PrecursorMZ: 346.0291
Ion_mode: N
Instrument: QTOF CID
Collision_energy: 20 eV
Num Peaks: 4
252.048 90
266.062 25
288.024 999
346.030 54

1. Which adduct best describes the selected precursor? [M-H]-
2. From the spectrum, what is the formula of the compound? C17H11ClFNO4
3. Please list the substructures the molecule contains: carboxylic acid; benzene ring; aryl fluoride
4. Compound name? 2-{3-[2-chloro-2-(5-fluoro-1,3-benzoxazol-2-yl)ethenyl]phenoxy}acetic acid
5. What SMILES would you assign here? O=C(O)COc1cccc(C=C(Cl)c2nc3cc(F)ccc3o2)c1
